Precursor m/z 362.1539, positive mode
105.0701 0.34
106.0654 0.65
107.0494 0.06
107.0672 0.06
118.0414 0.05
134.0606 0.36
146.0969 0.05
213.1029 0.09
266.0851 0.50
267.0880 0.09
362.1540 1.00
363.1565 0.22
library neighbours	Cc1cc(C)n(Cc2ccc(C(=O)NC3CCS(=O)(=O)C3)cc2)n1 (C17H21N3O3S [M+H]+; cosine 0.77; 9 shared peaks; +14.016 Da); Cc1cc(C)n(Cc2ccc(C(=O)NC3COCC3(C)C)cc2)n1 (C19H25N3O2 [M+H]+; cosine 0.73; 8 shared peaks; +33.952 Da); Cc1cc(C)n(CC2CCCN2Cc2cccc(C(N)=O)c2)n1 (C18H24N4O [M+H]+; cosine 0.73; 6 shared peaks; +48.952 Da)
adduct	[M+H]+
formula	C18H23N3O3S
fragments	266.0851 C13H16NO3S+; 134.0606 C8H8NO+; 106.0654 C7H8N+
smiles	Cc1cc(C)n(Cc2ccc(C(=O)NC3(C)CCS(=O)(=O)C3)cc2)n1
instrument	Bruker timsTOF Pro 2
collision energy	stepped 20/40/60 eV
ccs	185.9
